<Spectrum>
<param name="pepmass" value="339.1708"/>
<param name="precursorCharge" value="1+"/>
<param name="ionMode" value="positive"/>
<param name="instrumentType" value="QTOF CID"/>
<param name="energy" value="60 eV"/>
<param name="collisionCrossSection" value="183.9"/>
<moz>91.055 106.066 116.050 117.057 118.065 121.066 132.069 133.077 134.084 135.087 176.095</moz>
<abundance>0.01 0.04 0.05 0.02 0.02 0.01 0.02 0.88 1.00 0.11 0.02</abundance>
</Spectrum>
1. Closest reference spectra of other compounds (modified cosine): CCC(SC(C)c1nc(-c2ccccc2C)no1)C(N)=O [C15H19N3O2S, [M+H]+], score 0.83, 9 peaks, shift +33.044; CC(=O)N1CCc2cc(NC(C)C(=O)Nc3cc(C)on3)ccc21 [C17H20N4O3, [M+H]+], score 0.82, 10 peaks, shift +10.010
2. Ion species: [M+H]+
3. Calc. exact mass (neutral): 338.1630
4. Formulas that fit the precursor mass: C20H22N2O3 (+1.4 ppm), C17H23FN2O4 (-2.0 ppm), C15H23ClN6O (+4.0 ppm), C15H31ClN2S2 (+5.3 ppm), C16H18N8O (+9.4 ppm); 45 CHNOPSFCl formulas within 10 ppm
5. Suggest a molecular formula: C20H22N2O3
6. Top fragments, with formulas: 134.084 C8H10N2+, 133.077 C8H9N2+, 116.050 C8H6N+, 106.066 C7H8N+
7. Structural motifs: ester, amide, methoxy, aniline nitrogen, benzene ring
8. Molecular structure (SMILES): C(=O)(OC)C(Cc1ccccc1)Nc1ccc2c(c1)CCN2C(C)=O
